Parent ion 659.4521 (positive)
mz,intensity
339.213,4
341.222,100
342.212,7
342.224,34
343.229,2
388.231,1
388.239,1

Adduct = [2M+Na]+
Neutral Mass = 318.2307
Formula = C19H30N2O2
Instrument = Bruker timsTOF Pro 2
Collision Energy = 20 eV
Ccs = 248.6
